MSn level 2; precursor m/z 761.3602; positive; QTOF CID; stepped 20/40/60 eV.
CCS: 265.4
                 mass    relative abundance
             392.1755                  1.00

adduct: [2M+Na]+
neutral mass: 369.1853
formula: C21H24FN3O2
rdbe: 11
